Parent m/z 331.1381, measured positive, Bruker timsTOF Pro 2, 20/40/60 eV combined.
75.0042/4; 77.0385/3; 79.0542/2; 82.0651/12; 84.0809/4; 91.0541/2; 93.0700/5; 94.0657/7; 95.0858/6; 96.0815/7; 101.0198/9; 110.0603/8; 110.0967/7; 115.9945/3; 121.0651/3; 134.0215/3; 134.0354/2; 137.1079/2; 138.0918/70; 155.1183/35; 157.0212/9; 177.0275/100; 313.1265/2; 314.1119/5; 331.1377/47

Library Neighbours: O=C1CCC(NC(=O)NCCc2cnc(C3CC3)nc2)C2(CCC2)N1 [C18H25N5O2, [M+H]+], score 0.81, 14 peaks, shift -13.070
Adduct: [M+H]+
Neutral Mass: 330.1304
Formula: C14H17F3N4O2
Fragments: 177.0275 C6H4F3N2O+, 157.0212 C6H3F2N2O+, 155.1183 C8H15N2O+, 138.0918 C8H12NO+, 110.0967 C7H12N+, 110.0603 C6H8NO+, 96.0815 C6H10N+, 82.0651 C5H8N+
Smiles: Cc1[nH]nc(C(F)(F)F)c1C(=O)NC1CCC(=O)NC12CCC2
Name: 5-methyl-N-{6-oxo-5-azaspiro[3.5]nonan-9-yl}-3-(trifluoromethyl)-1H-pyrazole-4-carboxamide
